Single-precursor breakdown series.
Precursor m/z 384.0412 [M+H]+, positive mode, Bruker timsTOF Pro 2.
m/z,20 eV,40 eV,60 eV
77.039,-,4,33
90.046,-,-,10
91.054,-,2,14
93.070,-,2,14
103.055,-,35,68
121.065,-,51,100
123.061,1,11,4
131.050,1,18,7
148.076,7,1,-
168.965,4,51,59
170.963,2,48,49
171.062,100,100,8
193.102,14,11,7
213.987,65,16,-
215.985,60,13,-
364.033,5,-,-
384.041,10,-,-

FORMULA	C17H16BrF2NO2
SMILES	CC(NC(=O)Cc1ccc(Br)cc1)c1cccc(OC(F)F)c1
